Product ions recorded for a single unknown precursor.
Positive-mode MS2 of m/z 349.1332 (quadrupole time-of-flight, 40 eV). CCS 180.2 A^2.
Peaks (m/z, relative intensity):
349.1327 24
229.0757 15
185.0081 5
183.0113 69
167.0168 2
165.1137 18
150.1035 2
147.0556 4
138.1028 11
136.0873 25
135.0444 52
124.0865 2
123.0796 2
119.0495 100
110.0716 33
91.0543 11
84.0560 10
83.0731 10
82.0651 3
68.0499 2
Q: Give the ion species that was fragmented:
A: [M+H]+
Q: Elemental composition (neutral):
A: C16H20N4O3S
Q: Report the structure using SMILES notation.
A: Cn1cnnc1C1CCCN(S(=O)(=O)c2ccc3c(c2)CCO3)C1
